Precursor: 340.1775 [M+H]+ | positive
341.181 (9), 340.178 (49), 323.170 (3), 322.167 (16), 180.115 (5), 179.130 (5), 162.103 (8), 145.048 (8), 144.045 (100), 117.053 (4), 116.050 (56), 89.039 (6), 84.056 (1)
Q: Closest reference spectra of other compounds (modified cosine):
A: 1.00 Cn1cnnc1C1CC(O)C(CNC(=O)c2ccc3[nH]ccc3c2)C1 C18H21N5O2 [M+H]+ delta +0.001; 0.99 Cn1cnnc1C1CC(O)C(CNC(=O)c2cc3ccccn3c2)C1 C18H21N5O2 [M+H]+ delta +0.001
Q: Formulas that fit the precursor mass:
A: C18H21N5O2 (+2.1 ppm), C10H22F5N5O2 (+2.5 ppm), C15H25ClF3N3 (+3.9 ppm), C11H26FN7S2 (+8.0 ppm), C13H19F2N9 (-8.6 ppm); 33 CHNOPSFCl formulas within 10 ppm
Q: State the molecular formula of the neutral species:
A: C18H21N5O2
Q: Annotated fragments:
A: 322.167 C18H20N5O+; 180.115 C9H14N3O+; 179.130 C9H15N4+; 162.103 C9H12N3+; 144.045 C9H6NO+; 116.050 C8H6N+
Q: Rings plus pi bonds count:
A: 11
Q: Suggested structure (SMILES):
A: Cn1cnnc1C1CC(O)C(CNC(=O)c2cccc3[nH]ccc23)C1
Q: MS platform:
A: Bruker timsTOF Pro 2
Q: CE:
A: 20/40/60 eV combined
Q: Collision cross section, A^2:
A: 180.9
